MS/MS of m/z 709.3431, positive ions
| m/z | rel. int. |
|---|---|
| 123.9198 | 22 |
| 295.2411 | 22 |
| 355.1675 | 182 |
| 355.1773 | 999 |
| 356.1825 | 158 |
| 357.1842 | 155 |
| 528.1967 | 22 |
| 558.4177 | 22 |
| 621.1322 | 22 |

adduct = [2M+H]+
formula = C19H22N4O3
instrument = Bruker timsTOF Pro 2
collision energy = 20 eV
